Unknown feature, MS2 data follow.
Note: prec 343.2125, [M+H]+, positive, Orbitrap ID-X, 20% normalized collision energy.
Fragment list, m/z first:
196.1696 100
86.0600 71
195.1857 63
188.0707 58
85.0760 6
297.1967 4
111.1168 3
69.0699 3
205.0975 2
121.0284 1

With [M+H]+ as the ion type, we get M = 343.2125 - 1.0073 = 342.2052.
18 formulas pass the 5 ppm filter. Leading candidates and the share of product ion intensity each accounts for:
C19H26N4O2 -1.0 ppm, 100%
C10H28FN8O2P -1.4 ppm, 79%
C14H26F4N4O +2.8 ppm, 79%
C12H23FN10O +3.5 ppm, 79%
C16H27FN4O3 -4.4 ppm, 81%
Top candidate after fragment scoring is C19H26N4O2 at -1.0 ppm with RDBE 9.
Major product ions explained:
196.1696 C12H22NO+, loss of C7H5N3O
111.1168 C8H15+, loss of C11H12N4O2
86.0600 C4H8NO+, loss of C15H19N3O
Answer: C19H26N4O2, CC1CCCC(NC(=O)CCCn2nnc3ccccc3c2=O)C1C
